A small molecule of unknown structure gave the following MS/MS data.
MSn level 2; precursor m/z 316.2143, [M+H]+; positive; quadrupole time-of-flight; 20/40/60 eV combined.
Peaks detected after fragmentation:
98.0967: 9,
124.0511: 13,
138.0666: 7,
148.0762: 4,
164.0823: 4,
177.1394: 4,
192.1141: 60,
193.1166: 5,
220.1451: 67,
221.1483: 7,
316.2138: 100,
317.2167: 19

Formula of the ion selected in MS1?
C17H26N5O+
What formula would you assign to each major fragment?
220.1451 C12H18N3O+, 192.1141 C10H14N3O+, 124.0511 C5H6N3O+
Determine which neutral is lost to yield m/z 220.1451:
C5H8N2
What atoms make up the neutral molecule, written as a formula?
C17H25N5O
RDBE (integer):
8
Q: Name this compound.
4-{4-[(3,5-dimethyl-1H-pyrazol-1-yl)methyl]piperidin-1-yl}-6-ethoxypyrimidine
SMILES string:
CCOc1cc(N2CCC(Cn3nc(C)cc3C)CC2)ncn1
